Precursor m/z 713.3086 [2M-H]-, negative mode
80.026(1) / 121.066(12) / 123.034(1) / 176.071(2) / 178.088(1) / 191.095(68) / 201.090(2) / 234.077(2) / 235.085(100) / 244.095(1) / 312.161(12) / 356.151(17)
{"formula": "C20H23NO5", "precursor_ion": "C40H45N2O10-", "fragments": "356.151 C20H22NO5-, 312.161 C19H22NO3-, 191.095 C11H13NO2-, 121.066 C8H9O-", "smiles": "C(Oc1ccc(C)cc1C)c1ccc(C(=O)N2CCCC(C(=O)O)C2)o1", "instrument": "Bruker timsTOF Pro 2", "collision_energy": "60 eV", "ccs": "259.9"}
